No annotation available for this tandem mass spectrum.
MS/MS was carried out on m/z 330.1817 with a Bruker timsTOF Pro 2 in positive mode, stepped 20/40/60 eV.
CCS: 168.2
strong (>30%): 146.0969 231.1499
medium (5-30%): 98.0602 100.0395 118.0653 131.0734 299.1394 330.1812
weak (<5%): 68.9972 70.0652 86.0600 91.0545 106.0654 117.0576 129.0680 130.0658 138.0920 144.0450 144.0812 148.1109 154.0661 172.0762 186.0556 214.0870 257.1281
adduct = [M+H]+
neutral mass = 329.1739
precursor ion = C18H24N3O3+
fragments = 299.1394 C17H19N2O3+, 231.1499 C14H19N2O+, 146.0969 C10H12N+, 118.0653 C8H8N+, 98.0602 C5H8NO+
neutral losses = CH5N (methylamine) to 299.1394
diagnostic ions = 70.0652 = pyrrolinium (proline/pyrrolidine immonium)
formula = C18H23N3O3
rdbe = 9
groups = amide; lactam; benzene ring
name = N-methyl-3-oxo-3-{3-[2-(2-oxopyrrolidin-1-yl)ethyl]-2,3-dihydro-1H-indol-1-yl}propanamide
smiles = CNC(=O)CC(=O)N1CC(CCN2CCCC2=O)c2ccccc21
